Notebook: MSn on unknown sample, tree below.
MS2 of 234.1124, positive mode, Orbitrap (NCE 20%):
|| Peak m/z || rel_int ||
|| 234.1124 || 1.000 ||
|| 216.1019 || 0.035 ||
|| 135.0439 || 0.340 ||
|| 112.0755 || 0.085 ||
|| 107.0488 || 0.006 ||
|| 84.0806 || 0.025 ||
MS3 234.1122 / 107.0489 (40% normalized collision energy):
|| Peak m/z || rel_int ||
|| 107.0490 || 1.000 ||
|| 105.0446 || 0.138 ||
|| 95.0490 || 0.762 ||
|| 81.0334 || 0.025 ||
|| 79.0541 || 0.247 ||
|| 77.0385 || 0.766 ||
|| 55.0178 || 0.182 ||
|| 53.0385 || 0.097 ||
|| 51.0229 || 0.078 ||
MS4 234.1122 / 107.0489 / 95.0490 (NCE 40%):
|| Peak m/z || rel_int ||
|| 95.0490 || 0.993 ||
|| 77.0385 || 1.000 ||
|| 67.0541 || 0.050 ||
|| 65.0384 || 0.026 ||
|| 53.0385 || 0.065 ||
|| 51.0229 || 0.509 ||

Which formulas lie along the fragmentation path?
C13H16NO3+, minus C6H9NO2 gives C7H7O+, minus C gives C6H7O+
ADDUCT	[M+H]+
FORMULA	C13H15NO3
SMILES	O=C(O)c1ccc(CN2CCCCC2=O)cc1
